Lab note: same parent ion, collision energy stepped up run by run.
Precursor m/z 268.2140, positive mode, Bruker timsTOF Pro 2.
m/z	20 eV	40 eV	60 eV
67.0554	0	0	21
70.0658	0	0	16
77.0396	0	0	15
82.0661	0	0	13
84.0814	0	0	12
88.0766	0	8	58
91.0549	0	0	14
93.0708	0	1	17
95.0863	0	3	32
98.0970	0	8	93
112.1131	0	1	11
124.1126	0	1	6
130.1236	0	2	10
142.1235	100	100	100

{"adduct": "[M+H]+", "fragments": "142.1235 C8H16NO+; 130.1236 C7H16NO+; 112.1131 C7H14N+; 98.0970 C6H12N+; 95.0863 C7H11+; 93.0708 C7H9+; 91.0549 C7H7+; 88.0766 C4H10NO+", "formula": "C13H25N5O", "smiles": "C1CCCC(CO)N(Cc2nnnn2C(C)(C)C)C1", "name": "{1-[(1-tert-butyl-1H-1,2,3,4-tetrazol-5-yl)methyl]azepan-2-yl}methanol"}
